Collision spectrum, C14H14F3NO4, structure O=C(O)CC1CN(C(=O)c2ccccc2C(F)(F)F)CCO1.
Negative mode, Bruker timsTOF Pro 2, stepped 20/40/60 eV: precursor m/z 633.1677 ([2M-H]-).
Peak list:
strong (>30%): 316.080
medium (5-30%): 145.027 189.017 202.087
weak (<5%): 158.061 172.076
Ion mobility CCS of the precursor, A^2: 225.7
